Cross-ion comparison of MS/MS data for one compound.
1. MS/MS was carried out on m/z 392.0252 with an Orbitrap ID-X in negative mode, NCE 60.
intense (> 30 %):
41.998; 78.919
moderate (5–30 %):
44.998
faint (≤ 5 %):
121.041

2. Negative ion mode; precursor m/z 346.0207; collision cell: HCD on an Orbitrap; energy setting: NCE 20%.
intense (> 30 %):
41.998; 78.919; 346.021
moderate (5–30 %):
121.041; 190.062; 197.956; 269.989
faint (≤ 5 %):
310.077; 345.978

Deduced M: 347.0270 from 392.0252 as [M+HCOO]-; 347.0280 from 346.0207 as [M-H]-.
{"formula": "C15H14BrN3O2", "fragments": "from the [M-H]- precursor, 197.956 C7H5BrNO-, 190.062 C9H8N3O2-, 121.041 C6H5N2O-, 78.919 Br-, 41.998 CNO-", "smiles": "O=C(NCCNC(=O)c1ccccc1Br)c1ccncc1"}
